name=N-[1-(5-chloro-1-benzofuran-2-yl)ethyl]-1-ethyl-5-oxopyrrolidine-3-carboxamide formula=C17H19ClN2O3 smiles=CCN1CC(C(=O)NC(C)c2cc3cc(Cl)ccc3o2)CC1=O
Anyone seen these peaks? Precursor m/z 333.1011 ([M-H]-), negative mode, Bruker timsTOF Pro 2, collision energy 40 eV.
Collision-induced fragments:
m/z 150.996 (I 100)(C8H4ClO-) m/z 194.038 (I 72)(C10H9ClNO-) m/z 153.011 (I 64)(C8H6ClO-) m/z 178.006 (I 11)(C9H5ClNO-) m/z 98.025 (I 10)(C4H4NO2-) m/z 177.011 (I 9)(C10H6ClO-) m/z 155.083 (I 7)(C7H11N2O2-) m/z 193.098 (I 5) m/z 138.057 (I 5)(C7H8NO2-) m/z 221.024 (I 5) m/z 115.019 (I 4)(C8H3O-) m/z 222.032 (I 2)(C11H9ClNO2-) m/z 141.010 (I 2)
